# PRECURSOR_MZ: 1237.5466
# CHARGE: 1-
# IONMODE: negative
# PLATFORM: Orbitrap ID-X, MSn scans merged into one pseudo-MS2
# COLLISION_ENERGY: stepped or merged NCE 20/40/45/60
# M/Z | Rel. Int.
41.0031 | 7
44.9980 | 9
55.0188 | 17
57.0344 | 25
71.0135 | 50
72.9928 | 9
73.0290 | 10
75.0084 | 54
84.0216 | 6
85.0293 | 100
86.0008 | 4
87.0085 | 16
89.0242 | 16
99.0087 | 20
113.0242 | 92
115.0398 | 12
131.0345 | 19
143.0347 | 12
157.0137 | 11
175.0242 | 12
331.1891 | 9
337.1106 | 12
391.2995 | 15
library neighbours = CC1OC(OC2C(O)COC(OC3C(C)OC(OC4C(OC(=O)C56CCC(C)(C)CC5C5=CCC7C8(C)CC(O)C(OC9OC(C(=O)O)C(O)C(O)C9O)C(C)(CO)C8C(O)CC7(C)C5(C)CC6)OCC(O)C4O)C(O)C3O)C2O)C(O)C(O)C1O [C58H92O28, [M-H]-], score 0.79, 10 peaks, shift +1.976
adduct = [M-H]-
neutral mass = 1238.5568
formula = C57H90O29
smiles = OC1C(OC2C(C)OC(OC3C(OC(=O)C45CCC(C)(C)CC4C4=CCC6C7(C)CC(O)C(OC8OC(C(=O)O)C(O)C(O)C8O)C(C)(CO)C7C(O)CC6(C)C4(C)CC5O)OC(CO)C3O)C(O)C2O)OCC(O)C1OC1OCC(O)(CO)C1O
